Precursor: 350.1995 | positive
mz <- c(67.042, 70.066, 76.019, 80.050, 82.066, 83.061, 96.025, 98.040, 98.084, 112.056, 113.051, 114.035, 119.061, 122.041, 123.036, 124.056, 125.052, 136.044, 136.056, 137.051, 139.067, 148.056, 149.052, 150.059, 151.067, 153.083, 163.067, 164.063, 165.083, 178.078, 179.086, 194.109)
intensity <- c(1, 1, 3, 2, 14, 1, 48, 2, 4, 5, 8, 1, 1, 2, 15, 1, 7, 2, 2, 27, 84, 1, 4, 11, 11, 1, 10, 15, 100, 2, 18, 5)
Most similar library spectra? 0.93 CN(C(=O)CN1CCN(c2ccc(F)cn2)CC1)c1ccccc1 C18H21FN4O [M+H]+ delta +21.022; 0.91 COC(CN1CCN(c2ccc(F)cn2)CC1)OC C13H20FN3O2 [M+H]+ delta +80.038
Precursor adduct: [M+H]+
MONOISOTOPIC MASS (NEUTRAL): 349.1914
Candidate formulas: C17H24FN5O2 (+2.3 ppm), C12H25ClFN9 (+4.8 ppm), C16H28FNO6 (+6.2 ppm), C14H28FN5O2S (-7.3 ppm), C15H23F4N5 (+9.3 ppm); 29 CHNOPSFCl formulas within 10 ppm
Top-ranked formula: C17H24FN5O2
2D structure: NC(=O)C1CCCN(C(=O)CN2CCN(c3ccc(F)cn3)CC2)C1
MS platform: Bruker timsTOF Pro 2
CE: 60 eV
Collision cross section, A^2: 185.2
